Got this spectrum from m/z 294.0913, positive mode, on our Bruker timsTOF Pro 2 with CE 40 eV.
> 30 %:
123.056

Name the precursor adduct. [M+H]+. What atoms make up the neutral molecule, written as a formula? C13H15N3O3S. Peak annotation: 123.056 C6H7N2O+. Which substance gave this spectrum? methyl 5-(1,5-dimethyl-1H-pyrazole-3-amido)-3-methylthiophene-2-carboxylate. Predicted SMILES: COC(=O)c1sc(NC(=O)c2cc(C)n(C)n2)cc1C.
